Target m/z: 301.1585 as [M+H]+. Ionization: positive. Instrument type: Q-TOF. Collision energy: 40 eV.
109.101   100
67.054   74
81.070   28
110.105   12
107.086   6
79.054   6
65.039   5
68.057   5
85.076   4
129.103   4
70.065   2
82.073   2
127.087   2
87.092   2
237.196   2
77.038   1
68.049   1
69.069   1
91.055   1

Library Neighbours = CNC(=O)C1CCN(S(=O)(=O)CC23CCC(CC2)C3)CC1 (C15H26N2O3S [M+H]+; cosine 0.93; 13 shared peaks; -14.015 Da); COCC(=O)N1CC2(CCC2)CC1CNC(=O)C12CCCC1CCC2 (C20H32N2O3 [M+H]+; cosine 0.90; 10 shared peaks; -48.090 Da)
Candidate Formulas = C14H24N2O3S (+1.5 ppm), C8H25N6O2PS (+5.0 ppm), C10H24N2O8 (-6.8 ppm); 29 CHNOPSFCl formulas within 10 ppm
Formula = C14H24N2O3S
Fragments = 109.101 C8H13+, 81.070 C6H9+, 67.054 C5H7+
Smiles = CC(=O)NC1CCN(S(=O)(=O)CC23CCC(CC2)C3)C1
Name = N-[1-({bicyclo[2.2.1]heptan-1-yl}methanesulfonyl)pyrrolidin-3-yl]acetamide
